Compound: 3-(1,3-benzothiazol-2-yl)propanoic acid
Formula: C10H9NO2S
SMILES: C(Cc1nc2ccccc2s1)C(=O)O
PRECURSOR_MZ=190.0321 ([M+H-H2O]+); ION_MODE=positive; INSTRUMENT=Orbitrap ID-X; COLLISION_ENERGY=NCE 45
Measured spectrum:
productMz = np.array([61.0102, 62.0182, 62.9895, 78.0130, 109.0103, 148.0211, 158.0067, 162.0368, 190.0316])
I = np.array([0.16, 0.21, 0.18, 0.20, 0.39, 0.76, 1.00, 0.75, 0.14])
ion = ["", "", "", "", "", "C8H6NS+", "", "C9H8NS+", "C10H8NOS+"]
